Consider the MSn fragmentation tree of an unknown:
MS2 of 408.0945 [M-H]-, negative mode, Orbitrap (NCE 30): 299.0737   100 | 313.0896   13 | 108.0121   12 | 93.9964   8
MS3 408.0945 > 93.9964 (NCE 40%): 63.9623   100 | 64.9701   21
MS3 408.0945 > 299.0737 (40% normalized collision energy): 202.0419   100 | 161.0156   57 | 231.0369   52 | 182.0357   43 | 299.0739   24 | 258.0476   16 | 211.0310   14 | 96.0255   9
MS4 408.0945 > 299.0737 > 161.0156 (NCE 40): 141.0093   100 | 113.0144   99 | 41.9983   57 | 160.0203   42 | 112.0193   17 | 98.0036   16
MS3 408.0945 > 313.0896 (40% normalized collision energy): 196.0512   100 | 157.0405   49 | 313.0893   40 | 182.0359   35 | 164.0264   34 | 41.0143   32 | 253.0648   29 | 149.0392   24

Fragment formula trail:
C17H16F2N5O3S- -(C16H12F2N4O)-> CH4NO2S-
C17H16F2N5O3S- -(CH5NO2S)-> C16H11F2N4O-
Formula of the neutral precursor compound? C17H17F2N5O3S
What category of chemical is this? Benzenoids > Benzene and substituted derivatives > Anilides
Name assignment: Verubecestat
Structure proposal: CN1C(N)=NC(C)(c2cc(NC(=O)c3ccc(F)cn3)ccc2F)CS1(=O)=O
